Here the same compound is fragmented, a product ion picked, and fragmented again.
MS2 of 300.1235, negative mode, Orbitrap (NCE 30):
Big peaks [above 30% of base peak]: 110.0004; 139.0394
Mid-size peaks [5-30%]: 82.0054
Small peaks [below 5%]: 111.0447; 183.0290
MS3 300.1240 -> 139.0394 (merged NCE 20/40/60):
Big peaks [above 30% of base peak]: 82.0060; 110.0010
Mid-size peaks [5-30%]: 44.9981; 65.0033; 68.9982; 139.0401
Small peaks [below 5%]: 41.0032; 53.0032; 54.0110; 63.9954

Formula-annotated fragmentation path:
C17H18NO4- -(C10H11NO)-> C7H7O3-
ADDUCT	[M-H]-
FORMULA	C17H19NO4
SMILES	CCOc1coc(C(=O)NCCCc2ccccc2)cc1=O
